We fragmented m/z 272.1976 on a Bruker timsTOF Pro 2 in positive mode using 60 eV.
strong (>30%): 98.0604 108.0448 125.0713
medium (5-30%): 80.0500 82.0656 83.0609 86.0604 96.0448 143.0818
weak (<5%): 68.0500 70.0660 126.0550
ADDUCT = [M+H]+
NEUTRAL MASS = 271.1896
DIAGNOSTIC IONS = 70.0660 = pyrrolinium (proline/pyrrolidine immonium)
FORMULA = C13H25N3O3
RDBE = 3
SMILES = C(N)(=O)C1(O)CCN(CC(=O)N(C(C)C)C(C)C)C1
